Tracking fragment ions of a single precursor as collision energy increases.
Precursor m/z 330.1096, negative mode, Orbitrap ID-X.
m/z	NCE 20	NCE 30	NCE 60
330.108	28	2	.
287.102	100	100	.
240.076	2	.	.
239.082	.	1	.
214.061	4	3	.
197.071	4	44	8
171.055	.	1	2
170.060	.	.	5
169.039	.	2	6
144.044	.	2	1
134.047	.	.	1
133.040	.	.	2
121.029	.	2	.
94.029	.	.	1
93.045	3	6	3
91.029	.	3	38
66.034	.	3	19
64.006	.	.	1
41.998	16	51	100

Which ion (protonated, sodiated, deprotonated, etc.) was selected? [M-H]-. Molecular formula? C16H17N3O5. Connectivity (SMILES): O=C(Nc1ccn(C2CC(O)C(CO)O2)c(=O)n1)c1ccccc1. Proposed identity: N4-Benzoyl-2'-deoxycytidine.
